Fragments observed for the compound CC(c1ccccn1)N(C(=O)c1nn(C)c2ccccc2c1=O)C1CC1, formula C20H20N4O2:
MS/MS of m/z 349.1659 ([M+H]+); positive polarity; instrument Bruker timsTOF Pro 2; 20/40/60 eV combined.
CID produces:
Product m/z, INTENSITY, label
77.0390, 9, C6H5+
78.0344, 5, C5H4N+
104.0504, 16, C7H6N+
106.0659, 20, C7H8N+
131.0613, 3, C8H7N2+
159.0561, 100, C9H7N2O+
186.0664, 4, C10H8N3O+
187.0510, 78, C10H7N2O2+
226.0980, 7, C13H12N3O+
244.1086, 52, C13H14N3O2+
349.1665, 45, C20H21N4O2+
